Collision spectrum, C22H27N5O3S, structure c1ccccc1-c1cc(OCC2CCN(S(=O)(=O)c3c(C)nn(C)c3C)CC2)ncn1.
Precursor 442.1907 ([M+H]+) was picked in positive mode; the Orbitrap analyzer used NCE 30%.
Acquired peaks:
strong (>30%): 341.106
medium (5-30%): 70.065 [C4H8N+] 263.139
weak (<5%): 94.065 [C6H8N+] 442.188
